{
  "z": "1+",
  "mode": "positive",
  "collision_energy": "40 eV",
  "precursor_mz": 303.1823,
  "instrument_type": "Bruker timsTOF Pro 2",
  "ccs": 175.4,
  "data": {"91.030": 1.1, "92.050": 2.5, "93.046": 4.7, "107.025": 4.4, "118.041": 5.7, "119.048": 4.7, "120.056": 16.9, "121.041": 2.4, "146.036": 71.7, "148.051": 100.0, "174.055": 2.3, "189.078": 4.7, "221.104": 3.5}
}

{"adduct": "[M+H]+", "formula": "C16H22N4O2", "rdbe": "8", "smiles": "COCCN(C(=O)c1cnn2ccncc12)C1CCC(C)C1"}
